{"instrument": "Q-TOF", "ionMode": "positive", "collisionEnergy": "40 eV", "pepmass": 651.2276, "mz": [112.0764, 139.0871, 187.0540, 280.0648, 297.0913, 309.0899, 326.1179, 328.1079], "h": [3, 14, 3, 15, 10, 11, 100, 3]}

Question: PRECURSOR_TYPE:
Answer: [2M+H]+
Question: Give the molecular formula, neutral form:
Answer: C14H19N3O4S
Question: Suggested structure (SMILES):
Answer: CC1(C(=O)NCc2ccccc2S(N)(=O)=O)CCC(=O)NC1
